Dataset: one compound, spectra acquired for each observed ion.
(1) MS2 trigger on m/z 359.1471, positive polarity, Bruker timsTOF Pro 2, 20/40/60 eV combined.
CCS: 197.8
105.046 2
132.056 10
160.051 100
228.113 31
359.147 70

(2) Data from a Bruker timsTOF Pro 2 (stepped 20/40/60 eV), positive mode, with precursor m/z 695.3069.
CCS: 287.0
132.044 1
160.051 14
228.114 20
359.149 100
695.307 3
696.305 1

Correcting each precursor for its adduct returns 336.1579 from 359.1471 as [M+Na]+, 336.1588 from 695.3069 as [2M+Na]+.
Formula: C19H20N4O2
Fragments: from the [2M+Na]+ precursor, 359.149 C19H20N4NaO2+; 228.114 C13H14N3O+; 160.051 C8H6N3O+
Smiles: O=C(Nc1nc2ccccc2n1C1CCCC1)c1cc(C2CC2)on1
